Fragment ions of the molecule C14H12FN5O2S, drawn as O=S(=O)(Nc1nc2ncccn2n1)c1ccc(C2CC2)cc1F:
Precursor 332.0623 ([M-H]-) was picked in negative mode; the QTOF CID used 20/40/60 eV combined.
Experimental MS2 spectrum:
92.0257:24 105.0337:2 115.0556:24[C9H7-] 134.0478:2 135.0618:41[C9H8F-] 199.0230:3[C9H8FO2S-] 239.0286:4 261.0445:6 312.0564:36[C14H10N5O2S-] 332.0624:100[C14H11FN5O2S-]
CCS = 178.5
